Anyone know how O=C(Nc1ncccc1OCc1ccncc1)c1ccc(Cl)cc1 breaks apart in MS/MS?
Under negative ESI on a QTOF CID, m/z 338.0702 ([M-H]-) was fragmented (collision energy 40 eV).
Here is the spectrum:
30-100%: 135.0205 [C6H3N2O2-] | 5-30%: 107.0257 [C5H3N2O-]	230.0405 | 0-5%: 246.0162	246.0232
